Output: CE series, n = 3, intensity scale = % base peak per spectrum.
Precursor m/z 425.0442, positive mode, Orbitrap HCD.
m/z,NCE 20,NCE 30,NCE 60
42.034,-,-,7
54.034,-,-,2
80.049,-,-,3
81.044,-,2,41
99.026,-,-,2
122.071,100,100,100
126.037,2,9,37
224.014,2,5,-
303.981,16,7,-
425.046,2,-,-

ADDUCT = [M]+
FRAGMENTS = 303.981 C6H12NO7P2S+; 126.037 C6H8NS+; 122.071 C6H8N3+
FORMULA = C12H19N4O7P2S+
NP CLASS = Alkaloids; Nicotinic acid alkaloids
SMILES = Cc1ncc(C[n+]2csc(CCOP(=O)(O)OP(=O)(O)O)c2C)c(N)n1
NAME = thiamine diphosphate
MAIN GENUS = Homo
